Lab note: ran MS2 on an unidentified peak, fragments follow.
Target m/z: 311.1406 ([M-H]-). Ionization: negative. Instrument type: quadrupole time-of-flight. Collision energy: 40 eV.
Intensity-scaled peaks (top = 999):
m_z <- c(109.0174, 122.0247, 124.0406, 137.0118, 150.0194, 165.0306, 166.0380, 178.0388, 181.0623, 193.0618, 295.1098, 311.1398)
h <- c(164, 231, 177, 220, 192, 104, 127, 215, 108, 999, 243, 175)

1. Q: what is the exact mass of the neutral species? 312.1474
2. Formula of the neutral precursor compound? C18H20N2O3
3. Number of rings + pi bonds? 10
4. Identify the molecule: N-[(2,3-dihydro-1H-inden-1-yl)methyl]-4-methoxy-N-methyl-6-oxo-1,6-dihydropyridine-3-carboxamide
5. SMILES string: CN(CC1CCc2ccccc21)C(=O)c1c[nH]c(=O)cc1OC
